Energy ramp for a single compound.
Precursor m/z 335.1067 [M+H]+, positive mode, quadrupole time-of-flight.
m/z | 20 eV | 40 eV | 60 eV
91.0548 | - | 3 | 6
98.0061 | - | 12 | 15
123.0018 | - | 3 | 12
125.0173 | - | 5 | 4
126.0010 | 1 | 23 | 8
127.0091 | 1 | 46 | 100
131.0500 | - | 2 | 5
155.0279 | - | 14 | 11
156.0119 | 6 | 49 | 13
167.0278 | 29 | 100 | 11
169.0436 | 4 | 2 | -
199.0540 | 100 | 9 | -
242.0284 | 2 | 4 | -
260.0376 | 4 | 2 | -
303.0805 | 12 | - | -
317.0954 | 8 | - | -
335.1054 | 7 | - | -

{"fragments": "303.0805 C15H15N2O3S+, 167.0278 C7H7N2OS+, 156.0119 C6H6NO2S+, 155.0279 C6H7N2OS+, 127.0091 C5H5NOS+, 126.0010 C5H4NOS+, 123.0018 C5H3N2S+, 98.0061 C4H4NS+", "formula": "C16H18N2O4S", "smiles": "COCc1nc(C(=O)N2CCOc3ccccc3C2CO)cs1"}
